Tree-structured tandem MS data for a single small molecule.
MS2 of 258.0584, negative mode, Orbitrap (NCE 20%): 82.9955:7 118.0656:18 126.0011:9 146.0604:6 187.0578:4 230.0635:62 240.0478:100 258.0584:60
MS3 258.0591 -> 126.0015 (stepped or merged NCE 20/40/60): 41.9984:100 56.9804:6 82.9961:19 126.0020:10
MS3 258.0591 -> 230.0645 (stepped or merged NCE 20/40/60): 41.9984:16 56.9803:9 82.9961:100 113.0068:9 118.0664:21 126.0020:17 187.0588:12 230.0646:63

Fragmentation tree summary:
C14H12NO2S- -(C9H8O)-> C5H4NOS-
C14H12NO2S- -(CO)-> C13H12NOS-
Question: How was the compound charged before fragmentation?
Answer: [M-H]-
Question: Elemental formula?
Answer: C14H13NO2S
Question: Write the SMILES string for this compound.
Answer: O=C(NC1c2ccccc2CC1O)c1ccsc1
